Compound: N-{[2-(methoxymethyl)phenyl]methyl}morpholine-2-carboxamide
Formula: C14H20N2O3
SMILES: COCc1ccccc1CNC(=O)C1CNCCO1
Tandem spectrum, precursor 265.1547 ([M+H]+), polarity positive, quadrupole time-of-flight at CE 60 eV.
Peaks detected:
mz,intensity,formula
77.039,74,C6H5+
79.055,32,C6H7+
86.061,31,C4H8NO+
91.054,61,C7H7+
93.070,38,C7H9+
103.055,47,C8H7+
105.070,100,C8H9+
117.058,24,C8H7N+
118.066,33,C8H8N+
120.081,27,C8H10N+
130.067,2,C9H8N+
132.081,4,C9H10N+
